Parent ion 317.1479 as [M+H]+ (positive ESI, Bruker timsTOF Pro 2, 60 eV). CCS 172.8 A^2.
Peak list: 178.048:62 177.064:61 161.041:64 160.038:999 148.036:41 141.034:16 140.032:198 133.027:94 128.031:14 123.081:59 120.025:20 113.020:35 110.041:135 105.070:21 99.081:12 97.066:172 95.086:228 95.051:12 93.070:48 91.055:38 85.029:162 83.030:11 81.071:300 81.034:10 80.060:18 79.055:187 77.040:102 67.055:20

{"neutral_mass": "316.1399", "precursor_ion": "C15H20F3N2O2+", "fragments": "160.038 C7H5F3N+, 97.066 C6H9O+, 95.086 C7H11+, 85.029 C4H5O2+, 81.071 C6H9+", "formula": "C15H19F3N2O2", "rdbe": "6", "groups": "amide, pyridine, trifluoromethyl", "smiles": "O=C(CCC1CCCCO1)NCc1cccc(C(F)(F)F)n1", "name": "3-(oxan-2-yl)-N-{[6-(trifluoromethyl)pyridin-2-yl]methyl}propanamide"}
